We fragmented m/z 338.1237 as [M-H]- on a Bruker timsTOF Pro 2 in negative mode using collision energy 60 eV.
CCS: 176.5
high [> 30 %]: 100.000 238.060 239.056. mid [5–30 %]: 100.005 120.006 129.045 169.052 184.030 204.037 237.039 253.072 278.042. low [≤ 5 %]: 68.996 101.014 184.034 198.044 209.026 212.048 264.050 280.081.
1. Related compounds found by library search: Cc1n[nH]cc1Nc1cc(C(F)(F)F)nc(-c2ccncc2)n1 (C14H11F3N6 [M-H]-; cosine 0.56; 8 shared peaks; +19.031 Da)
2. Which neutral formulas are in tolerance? C15H16F3N5O (+0.8 ppm), C17H22FNO3S (+1.6 ppm), C11H22ClF4N3O2 (-7.9 ppm); 51 CHNOPSFCl formulas within 10 ppm
3. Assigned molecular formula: C15H16F3N5O
4. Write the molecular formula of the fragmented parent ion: C15H15F3N5O-
5. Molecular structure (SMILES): CC(Nc1cc(C(F)(F)F)nc(-c2ccncc2)n1)C(=O)N(C)C
